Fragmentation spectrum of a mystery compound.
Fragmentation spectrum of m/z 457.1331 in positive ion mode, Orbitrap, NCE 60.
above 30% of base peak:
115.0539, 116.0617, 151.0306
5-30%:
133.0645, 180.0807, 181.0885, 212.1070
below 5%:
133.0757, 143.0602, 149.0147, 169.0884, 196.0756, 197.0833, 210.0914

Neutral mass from [M+H]+: 457.1331 - 1.0073 = 456.1258 Da.
Elemental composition C24H25ClN2O3S (-3.5 ppm, RDBE 13), picked from 168 formulas within 5 ppm.
With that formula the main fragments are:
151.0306 C9H8Cl+, loss of C15H18N2O3S
116.0617 C9H8+, loss of C15H18ClN2O3S
115.0539 C9H7+, loss of C15H19ClN2O3S
Fragments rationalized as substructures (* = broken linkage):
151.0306 *CC=Cc1ccc(Cl)cc1
116.0617 *CC=Cc1ccc(*)cc1
115.0539 *CC=Cc1ccc(*)cc1
Thus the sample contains kn-92 (C24H25ClN2O3S), drawn as COc1ccc(S(=O)(=O)Nc2ccccc2CN(C)CC=Cc2ccc(Cl)cc2)cc1.
What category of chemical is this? Benzene and substituted derivatives / Sulfanilides
